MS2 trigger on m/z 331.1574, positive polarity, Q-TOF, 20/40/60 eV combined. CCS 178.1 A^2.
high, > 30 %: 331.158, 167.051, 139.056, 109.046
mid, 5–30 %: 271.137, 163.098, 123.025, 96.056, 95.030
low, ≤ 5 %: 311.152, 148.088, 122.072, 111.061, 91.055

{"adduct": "[M+H]+", "neutral_mass": "330.1492", "candidate_formulas": "C17H19FN4O2 (+2.8 ppm), C10H27N4O4PS (+3.2 ppm), C13H24F2O7 (+3.4 ppm); 50 CHNOPSFCl formulas within 10 ppm", "formula": "C17H19FN4O2", "groups": "ester; methoxy; tertiary amine; benzene ring; piperazine; aryl fluoride", "smiles": "COC(=O)C(c1ccc(F)cc1)N1CCN(c2cnccn2)CC1"}
